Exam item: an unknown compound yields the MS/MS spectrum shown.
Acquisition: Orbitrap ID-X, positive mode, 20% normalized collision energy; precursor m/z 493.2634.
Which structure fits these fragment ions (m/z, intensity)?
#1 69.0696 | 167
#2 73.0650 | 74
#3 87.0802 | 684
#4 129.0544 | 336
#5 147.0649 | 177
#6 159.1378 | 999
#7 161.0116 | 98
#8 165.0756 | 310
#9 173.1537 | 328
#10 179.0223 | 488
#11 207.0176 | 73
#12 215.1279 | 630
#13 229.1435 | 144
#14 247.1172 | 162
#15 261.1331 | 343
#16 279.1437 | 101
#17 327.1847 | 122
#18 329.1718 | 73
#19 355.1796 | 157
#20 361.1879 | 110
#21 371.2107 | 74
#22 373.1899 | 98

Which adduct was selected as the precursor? [M+H-H2O]+
Monoisotopic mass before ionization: 510.2676
Main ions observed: 261.1331 C12H21O6+; 215.1279 C11H19O4+; 173.1537 C10H21O2+; 165.0756 C6H13O5+; 159.1378 C9H19O2+; 147.0649 C6H11O4+; 129.0544 C6H9O3+; 87.0802 C5H11O+
State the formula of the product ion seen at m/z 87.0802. C5H11O+
Seeing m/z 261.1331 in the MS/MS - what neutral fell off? C11H20O5
Write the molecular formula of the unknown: C23H42O12
Unsaturation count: 3
Tentative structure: OCC(O)C(O)C(O)C(O)COC(=O)C(OC(=O)C(OC(=O)C(O)C(C)CC)C(C)C)C(C)CC
